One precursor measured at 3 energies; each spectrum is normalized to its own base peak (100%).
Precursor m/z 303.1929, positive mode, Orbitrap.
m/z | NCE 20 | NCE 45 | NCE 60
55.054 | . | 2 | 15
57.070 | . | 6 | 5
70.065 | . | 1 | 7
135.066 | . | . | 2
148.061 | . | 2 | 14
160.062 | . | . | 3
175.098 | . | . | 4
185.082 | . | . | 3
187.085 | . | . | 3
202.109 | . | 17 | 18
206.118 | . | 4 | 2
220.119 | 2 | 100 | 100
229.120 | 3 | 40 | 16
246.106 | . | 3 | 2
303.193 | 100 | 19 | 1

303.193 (C15H23N6O+) rules the low-energy spectrum, and 220.119 (C10H14N5O+) rules the high-energy one.
Ion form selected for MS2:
[M+H]+
Fragment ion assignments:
229.120 C11H13N6+, 220.119 C10H14N5O+, 202.109 C10H12N5+, 148.061 C6H6N5+, 55.054 C4H7+
Elemental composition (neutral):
C15H22N6O
Q: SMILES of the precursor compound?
CC(C)CNC(=O)c1nc(N2CCCC2)c2cnn(C)c2n1
